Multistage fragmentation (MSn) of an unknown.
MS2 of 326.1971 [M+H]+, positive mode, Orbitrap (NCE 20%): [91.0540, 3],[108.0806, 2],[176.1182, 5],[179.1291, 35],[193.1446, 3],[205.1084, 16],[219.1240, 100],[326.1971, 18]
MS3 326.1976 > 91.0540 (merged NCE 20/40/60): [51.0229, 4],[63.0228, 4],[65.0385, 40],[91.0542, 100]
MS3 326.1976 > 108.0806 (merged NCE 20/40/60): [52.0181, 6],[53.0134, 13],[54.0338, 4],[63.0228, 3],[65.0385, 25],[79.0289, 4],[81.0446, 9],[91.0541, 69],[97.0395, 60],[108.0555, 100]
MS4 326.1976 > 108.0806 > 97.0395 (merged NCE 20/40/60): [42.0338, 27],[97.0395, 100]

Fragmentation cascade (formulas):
C18H24N5O+ -(C11H17N5O)-> C7H7+
C18H24N5O+ -(C11H14N4O)-> C7H10N+
Empirical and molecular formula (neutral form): C18H23N5O. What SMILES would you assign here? O=C(NCc1ccccc1)NCC1CCN(c2ncccn2)CC1.
